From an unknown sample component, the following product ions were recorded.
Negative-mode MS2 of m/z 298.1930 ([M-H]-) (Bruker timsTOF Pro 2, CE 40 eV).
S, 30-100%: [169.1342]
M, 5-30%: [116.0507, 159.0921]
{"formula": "C18H25N3O", "smiles": "CC1CC(C(=O)N(C)Cc2cc3ccccc3[nH]2)CCN1C"}
